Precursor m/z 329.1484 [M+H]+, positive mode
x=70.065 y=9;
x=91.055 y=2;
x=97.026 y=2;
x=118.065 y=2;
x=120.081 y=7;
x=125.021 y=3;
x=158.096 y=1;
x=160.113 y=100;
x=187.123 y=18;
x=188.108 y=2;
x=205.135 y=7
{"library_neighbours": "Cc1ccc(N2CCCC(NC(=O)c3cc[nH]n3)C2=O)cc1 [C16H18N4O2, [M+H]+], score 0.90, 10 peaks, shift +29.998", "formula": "C16H19F3N2O2", "fragments": "187.123 C12H15N2+; 160.113 C11H14N+; 120.081 C8H10N+; 70.065 C4H8N+", "groups": "amide, lactam, benzene ring, trifluoromethyl", "smiles": "Cc1ccc(N2CCCC(NC(=O)CCC(F)(F)F)C2=O)cc1", "instrument": "Bruker timsTOF Pro 2", "collision_energy": "40 eV", "ccs": "174.1"}
